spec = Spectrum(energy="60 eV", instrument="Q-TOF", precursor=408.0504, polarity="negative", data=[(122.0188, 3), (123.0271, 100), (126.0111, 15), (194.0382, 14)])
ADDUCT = [M-H]-
FORMULA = C19H20ClNO3S2
RDBE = 10
SMILES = Cc1ccc(SCCNC(=O)C2(S(=O)(=O)c3ccc(Cl)cc3)CC2)cc1
